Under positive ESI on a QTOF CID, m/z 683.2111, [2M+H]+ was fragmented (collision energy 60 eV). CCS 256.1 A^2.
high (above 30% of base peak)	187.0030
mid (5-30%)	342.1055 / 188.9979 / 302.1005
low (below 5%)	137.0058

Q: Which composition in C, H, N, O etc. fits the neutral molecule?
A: C15H17F2N3O2S
Q: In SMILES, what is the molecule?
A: CN1C(=O)NC2CN(C(=O)c3ccc(SC(F)F)cc3)CCC21
